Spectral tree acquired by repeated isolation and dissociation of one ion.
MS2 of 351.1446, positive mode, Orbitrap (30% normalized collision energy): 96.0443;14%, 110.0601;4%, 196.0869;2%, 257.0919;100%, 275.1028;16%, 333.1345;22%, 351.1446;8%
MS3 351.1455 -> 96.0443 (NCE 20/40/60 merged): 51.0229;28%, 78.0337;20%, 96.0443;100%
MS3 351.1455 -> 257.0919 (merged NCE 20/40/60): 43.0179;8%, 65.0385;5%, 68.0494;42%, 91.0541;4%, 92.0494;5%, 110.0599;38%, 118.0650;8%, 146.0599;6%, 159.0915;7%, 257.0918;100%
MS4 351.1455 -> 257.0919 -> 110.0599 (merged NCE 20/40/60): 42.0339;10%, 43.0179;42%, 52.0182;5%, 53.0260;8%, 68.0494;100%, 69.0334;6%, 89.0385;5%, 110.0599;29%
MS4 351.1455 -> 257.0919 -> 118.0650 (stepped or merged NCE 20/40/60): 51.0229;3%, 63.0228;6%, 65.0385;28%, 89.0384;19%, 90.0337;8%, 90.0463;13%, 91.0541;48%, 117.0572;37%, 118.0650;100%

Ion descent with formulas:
C19H19N4O3+ -(C14H13N3O2)-> C5H6NO+
C19H19N4O3+ -(C5H6N2)-> C14H13N2O3+ -(C8H5NO2)-> C6H8NO+
C19H19N4O3+ -(C5H6N2)-> C14H13N2O3+ -(C6H5NO3)-> C8H8N+
1. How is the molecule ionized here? [M+H]+
2. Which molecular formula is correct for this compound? C19H18N4O3
3. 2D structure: Cc1noc(C)c1CC(=O)Nc1cccc(C(=O)Nc2ccccn2)c1
